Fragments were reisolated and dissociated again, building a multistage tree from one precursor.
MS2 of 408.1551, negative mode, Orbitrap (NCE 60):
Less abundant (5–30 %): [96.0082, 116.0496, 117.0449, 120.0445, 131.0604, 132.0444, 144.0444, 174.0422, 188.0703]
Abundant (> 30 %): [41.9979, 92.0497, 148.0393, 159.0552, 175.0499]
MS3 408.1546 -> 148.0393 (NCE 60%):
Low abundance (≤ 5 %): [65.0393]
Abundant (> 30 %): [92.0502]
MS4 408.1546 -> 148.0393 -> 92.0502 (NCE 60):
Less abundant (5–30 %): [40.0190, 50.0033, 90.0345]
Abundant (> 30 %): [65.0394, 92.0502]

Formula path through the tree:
C22H22N3O5- -(C14H16N2O3)-> C8H6NO2- -(C2O2)-> C6H6N-
Adduct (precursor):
[M-H]-
Deduce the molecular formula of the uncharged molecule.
C22H23N3O5
Inferred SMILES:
COC(=O)C(Cc1ccccc1)NC(=O)CCC1NC(=O)c2ccccc2NC1=O
